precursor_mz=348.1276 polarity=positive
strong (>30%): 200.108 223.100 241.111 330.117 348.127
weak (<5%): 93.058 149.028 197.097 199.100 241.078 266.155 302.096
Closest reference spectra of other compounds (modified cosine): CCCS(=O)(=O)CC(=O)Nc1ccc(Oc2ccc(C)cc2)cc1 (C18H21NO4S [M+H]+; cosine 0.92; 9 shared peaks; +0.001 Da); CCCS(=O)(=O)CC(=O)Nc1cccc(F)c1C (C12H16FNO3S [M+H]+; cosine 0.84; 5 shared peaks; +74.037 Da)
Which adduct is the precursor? [M+H]+
Best-fit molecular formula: C18H21NO4S
Product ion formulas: 330.117 C18H20NO3S+, 241.111 C15H15NO2+, 200.108 C13H14NO+, 149.028 C5H9O3S+
Functional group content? amide; sulfone; benzene ring
Annotated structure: c1cc(Oc2cccc(C)c2)ccc1NC(=O)CS(=O)(=O)CCC
Which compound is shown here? N-[4-(3-methylphenoxy)phenyl]-2-(propane-1-sulfonyl)acetamide
Instrument: Bruker timsTOF Pro 2
CE: 20 eV
Collision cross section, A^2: 191.8
